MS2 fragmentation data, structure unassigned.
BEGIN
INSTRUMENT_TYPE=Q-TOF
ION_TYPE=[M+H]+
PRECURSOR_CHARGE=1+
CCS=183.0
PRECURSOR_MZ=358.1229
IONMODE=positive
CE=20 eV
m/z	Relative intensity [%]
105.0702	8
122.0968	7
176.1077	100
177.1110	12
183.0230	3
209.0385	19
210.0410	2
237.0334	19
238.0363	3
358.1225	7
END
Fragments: 176.1077 C11H14NO+, 122.0968 C8H12N+, 105.0702 C8H9+
Formula: C18H19N3O3S
Rdbe: 11
Smiles: Cc1occc1-c1nnc(SCCC(=O)NCCc2ccccc2)o1
